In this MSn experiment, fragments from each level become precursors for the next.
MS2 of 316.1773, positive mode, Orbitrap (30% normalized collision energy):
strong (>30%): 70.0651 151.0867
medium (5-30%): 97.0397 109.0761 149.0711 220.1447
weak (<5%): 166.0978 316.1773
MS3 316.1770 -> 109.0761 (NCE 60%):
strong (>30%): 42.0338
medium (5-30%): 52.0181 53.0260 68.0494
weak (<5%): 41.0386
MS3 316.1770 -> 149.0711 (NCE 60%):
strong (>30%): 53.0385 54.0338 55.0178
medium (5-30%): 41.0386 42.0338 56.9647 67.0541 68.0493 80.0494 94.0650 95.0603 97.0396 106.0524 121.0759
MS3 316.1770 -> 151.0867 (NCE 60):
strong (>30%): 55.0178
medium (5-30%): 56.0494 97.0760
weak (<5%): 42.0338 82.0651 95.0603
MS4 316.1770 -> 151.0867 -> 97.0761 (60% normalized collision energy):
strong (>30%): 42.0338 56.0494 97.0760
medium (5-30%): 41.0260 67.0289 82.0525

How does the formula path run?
C16H22N5O2+ -(C10H13N3O2)-> C6H9N2+
C16H22N5O2+ -(C8H13N3O)-> C8H9N2O+
C16H22N5O2+ -(C8H11N3O)-> C8H11N2O+ -(C3H2O)-> C5H9N2+
ADDUCT	[M+H]+
FORMULA	C16H21N5O2
SMILES	Cc1n[nH]c(C)c1CCC(=O)N1CCC(Oc2cccnn2)C1
